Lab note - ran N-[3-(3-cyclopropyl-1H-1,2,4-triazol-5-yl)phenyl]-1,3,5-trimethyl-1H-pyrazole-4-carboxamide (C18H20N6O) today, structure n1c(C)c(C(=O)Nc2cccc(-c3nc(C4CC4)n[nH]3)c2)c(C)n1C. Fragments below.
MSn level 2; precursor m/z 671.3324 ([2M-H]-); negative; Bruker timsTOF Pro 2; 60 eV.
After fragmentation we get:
(335.163,999) <C18H19N6O->
(225.078,98) <C12H9N4O->
Ion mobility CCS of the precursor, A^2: 266.9
